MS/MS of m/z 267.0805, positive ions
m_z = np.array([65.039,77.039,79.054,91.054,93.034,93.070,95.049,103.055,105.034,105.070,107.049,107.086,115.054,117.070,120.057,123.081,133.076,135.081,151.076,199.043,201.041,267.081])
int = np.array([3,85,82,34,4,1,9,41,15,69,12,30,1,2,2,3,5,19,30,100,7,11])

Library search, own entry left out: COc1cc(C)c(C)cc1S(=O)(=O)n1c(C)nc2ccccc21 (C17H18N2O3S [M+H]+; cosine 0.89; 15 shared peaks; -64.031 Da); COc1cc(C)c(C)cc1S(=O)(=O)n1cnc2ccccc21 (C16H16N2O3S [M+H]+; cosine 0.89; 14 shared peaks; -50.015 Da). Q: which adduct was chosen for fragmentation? [M+H]+. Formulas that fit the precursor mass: C9H15FN2O4S (-1.6 ppm), C12H14N2O3S (+2.7 ppm), C9H12F6O2 (-3.5 ppm), C10H16FO5P (+4.8 ppm), C13H15O4P (+9.1 ppm); 32 CHNOPSFCl formulas within 10 ppm. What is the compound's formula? C12H14N2O3S. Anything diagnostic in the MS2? 107.049 = hydroxybenzyl; 91.054 = benzyl/tropylium; 77.039 = phenyl. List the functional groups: methoxy, benzene ring, imidazole. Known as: 1-(5-ethyl-2-methoxybenzenesulfonyl)-1H-imidazole. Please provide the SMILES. c1nccn1S(=O)(=O)c1cc(CC)ccc1OC. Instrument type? Bruker timsTOF Pro 2. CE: stepped 20/40/60 eV. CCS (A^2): 157.6.
